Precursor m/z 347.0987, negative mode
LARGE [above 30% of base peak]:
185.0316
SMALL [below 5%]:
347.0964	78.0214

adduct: [M-H]-
candidate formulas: C14H11F3N8 (+0.3 ppm), C21H14F2N2O (-4.1 ppm), C13H16ClF3N6 (-5.0 ppm); 45 CHNOPSFCl formulas within 5 ppm
formula: C14H11F3N8
smiles: FC(F)(F)c1nc2ccccc2n1CCNc1ccc2nnnn2n1
instrument: Orbitrap ID-X
collision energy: NCE 20%
